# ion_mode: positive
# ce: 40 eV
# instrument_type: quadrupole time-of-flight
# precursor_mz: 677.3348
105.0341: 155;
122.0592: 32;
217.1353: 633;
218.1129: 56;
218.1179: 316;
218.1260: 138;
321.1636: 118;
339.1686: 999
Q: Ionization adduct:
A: [2M+H]+
Q: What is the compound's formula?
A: C20H22N2O3
Q: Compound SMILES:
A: O=C(NCC1(NC(=O)c2ccccc2)CCOCC1)c1ccccc1
